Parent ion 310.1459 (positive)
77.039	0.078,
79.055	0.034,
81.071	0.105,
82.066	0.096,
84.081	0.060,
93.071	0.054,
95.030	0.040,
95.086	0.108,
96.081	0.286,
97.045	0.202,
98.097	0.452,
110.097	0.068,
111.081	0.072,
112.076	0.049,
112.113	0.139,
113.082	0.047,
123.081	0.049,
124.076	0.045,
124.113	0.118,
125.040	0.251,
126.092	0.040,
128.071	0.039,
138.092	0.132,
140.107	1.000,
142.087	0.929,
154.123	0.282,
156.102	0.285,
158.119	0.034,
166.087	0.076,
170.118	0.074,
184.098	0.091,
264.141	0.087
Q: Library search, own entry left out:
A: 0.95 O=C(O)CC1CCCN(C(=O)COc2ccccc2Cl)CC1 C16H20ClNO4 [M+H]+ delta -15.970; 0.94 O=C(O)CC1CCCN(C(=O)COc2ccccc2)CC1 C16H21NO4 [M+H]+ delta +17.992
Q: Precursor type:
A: [M+H]+
Q: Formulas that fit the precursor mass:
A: C16H20FNO4 (+3.2 ppm), C14H25F2NS2 (-3.3 ppm), C13H25Cl2N3O (+3.7 ppm), C16H23NO3S (-4.0 ppm), C12H25ClN3O2P (+4.3 ppm); 28 CHNOPSFCl formulas within 10 ppm
Q: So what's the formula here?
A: C16H20FNO4
Q: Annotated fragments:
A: 156.102 C8H14NO2+, 142.087 C7H12NO2+, 140.107 C8H14NO+, 98.097 C6H12N+, 96.081 C6H10N+
Q: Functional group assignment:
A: carboxylic acid, amide, benzene ring, aryl fluoride
Q: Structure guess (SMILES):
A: O=C(O)CC1CCCN(C(=O)COc2ccccc2F)CC1
Q: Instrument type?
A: Bruker timsTOF Pro 2
Q: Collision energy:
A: 40 eV
